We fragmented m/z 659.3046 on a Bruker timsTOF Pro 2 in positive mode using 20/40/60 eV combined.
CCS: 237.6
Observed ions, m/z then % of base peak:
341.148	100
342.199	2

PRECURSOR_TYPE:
[2M+Na]+
What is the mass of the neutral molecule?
318.1580
Empirical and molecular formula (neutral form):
C17H22N2O4
Identify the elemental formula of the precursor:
C34H44N4NaO8+
